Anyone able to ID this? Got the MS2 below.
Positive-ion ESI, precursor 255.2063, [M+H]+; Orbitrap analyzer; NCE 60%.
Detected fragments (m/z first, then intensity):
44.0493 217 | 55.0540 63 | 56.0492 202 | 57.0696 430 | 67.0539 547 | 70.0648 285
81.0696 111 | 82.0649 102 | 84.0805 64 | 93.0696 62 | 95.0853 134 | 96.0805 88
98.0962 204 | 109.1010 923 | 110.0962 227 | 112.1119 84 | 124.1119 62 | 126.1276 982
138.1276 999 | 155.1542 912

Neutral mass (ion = [M+H]+): 255.2063 - 1.0073 = 254.1990 Da.
2 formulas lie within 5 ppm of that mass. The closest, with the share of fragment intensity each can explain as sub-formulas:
C14H26N2O2 -1.6 ppm, 100%
C7H23FN8O +4.5 ppm, 10%
The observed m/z 138.1276 matches C9H16N+, which is contained in C14H26N2O2 and absent from C7H23FN8O.
Of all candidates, C14H26N2O2 explains the product ions best (-1.6 ppm, RDBE 3).
What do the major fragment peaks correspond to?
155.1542 C9H19N2+, loss of a Boc group, as isobutene + CO2 (C5H8O2)
138.1276 C9H16N+, loss of C5H11NO2
126.1276 C8H16N+, loss of C6H11NO2
110.0962 C7H12N+, loss of C7H15NO2
109.1010 C8H13+, loss of C6H14N2O2
70.0648 C4H8N+, loss of C10H19NO2
67.0539 C5H7+, loss of C9H20N2O2
57.0696 C4H9+, loss of C10H18N2O2; butyl cation
44.0493 C2H6N+, loss of C12H21NO2
The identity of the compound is CC(C)(C)OC(=O)N1CCCC2(CCNCC2)C1, formula C14H26N2O2.
